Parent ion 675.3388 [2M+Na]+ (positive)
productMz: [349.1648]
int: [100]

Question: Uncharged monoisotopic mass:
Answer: 326.1743
Question: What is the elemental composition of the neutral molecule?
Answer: C18H22N4O2
Question: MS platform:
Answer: Bruker timsTOF Pro 2
Question: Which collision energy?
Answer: 20 eV
Question: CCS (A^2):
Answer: 259.9
